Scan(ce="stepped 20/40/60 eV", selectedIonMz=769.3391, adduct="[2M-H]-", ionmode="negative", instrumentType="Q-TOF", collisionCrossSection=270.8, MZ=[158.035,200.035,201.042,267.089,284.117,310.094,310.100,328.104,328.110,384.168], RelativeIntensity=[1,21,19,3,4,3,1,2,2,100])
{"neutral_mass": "385.1750", "formula": "C19H23N5O4", "rdbe": "11", "groups": "carbamate; benzene ring; imidazole", "smiles": "CC(C)(C)OC(=O)NC1(c2noc(-c3cccc4[nH]c(=O)[nH]c34)n2)CCCC1"}
